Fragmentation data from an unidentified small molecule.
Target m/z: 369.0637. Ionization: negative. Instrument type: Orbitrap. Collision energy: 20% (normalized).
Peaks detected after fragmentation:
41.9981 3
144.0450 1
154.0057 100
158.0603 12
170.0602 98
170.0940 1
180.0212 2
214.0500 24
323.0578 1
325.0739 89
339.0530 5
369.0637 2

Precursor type [M-H]-; M(neutral) = 369.0637 + 1.0073 = 370.0710 Da.
82 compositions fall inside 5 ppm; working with C19H15ClN2O4 (-2.9 ppm; RDBE 13).
Given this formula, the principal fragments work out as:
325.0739 C18H14ClN2O2-, loss of carbon dioxide (CO2)
214.0500 C12H8NO3-, loss of C7H6ClNO
170.0602 C11H8NO-, loss of C8H6ClNO3
158.0603 C10H8NO-, loss of C9H6ClNO3
154.0057 C7H5ClNO-, loss of C12H9NO3
Record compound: rebamipide [C19H15ClN2O4] O=C(NC(Cc1cc(=O)[nH]c2ccccc12)C(=O)O)c1ccc(Cl)cc1
